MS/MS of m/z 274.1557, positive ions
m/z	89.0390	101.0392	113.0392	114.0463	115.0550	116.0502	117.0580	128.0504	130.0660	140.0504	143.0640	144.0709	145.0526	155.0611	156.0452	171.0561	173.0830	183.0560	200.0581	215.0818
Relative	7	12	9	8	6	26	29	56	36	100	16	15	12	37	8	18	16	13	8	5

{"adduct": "[M+H]+", "formula": "C15H19N3O2", "fragments": "155.0611 C10H7N2+; 140.0504 C10H6N+; 130.0660 C9H8N+; 128.0504 C9H6N+; 117.0580 C8H7N+", "smiles": "CCN(C)C(=O)NCc1cc(OC)nc2ccccc12", "instrument": "Bruker timsTOF Pro 2", "collision_energy": "60 eV", "ccs": "162.7"}
